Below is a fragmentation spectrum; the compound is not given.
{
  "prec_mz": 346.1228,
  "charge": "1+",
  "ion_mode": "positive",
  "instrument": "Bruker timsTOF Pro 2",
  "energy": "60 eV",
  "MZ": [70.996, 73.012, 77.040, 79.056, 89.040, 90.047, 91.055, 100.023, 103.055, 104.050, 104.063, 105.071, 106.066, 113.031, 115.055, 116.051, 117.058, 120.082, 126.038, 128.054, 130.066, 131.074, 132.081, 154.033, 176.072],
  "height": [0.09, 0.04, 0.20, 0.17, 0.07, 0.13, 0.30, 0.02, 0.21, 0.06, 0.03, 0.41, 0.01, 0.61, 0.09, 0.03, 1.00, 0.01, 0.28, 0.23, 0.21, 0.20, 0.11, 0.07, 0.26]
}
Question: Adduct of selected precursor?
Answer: [M+H]+
Question: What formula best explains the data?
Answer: C17H19N3O3S
Question: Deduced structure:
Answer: c1ccc(CNC(=O)c2sc(CC)nc2C)cc1N1CCOC1=O
